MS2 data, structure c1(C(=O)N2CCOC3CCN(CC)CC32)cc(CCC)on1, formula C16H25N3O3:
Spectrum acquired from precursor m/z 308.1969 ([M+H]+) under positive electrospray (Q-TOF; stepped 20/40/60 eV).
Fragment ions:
{"mz_values": [308.1975, 181.0978, 138.0554, 137.0714, 112.0760, 110.0969, 108.0810, 98.0968, 84.0809, 82.0652, 80.0495], "intensity_values": [1000, 113, 139, 108, 20, 179, 24, 40, 36, 46, 20]}
CCS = 178.7
